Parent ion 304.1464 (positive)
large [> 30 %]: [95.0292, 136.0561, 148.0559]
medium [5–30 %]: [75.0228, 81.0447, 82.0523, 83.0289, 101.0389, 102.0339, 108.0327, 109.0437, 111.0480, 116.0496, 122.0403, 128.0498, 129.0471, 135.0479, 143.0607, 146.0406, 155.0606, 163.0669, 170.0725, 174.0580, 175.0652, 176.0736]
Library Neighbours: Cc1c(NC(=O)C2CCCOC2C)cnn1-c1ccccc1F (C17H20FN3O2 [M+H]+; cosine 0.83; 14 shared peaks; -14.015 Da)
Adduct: [M+H]+
Formula: C16H18FN3O2
Diagnostic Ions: 109.0437 = fluorobenzyl
Groups: amide, alcohol, benzene ring, pyrazole, aryl fluoride
Smiles: Cc1c(NC(=O)C(O)C2CCC2)cnn1-c1ccccc1F
Name: 2-cyclobutyl-N-[1-(2-fluorophenyl)-5-methyl-1H-pyrazol-4-yl]-2-hydroxyacetamide
Instrument: Bruker timsTOF Pro 2
Collision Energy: 60 eV
Ccs: 174.5
